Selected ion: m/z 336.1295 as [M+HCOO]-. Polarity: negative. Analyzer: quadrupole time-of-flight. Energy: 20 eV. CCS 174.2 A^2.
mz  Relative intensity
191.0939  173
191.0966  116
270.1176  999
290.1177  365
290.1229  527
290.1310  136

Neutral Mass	291.1307
Formula	C11H16F3N5O
Groups	urea; trifluoromethyl
Smiles	Cn1c(CNC(=O)NCC(F)(F)F)nnc1C1CCC1
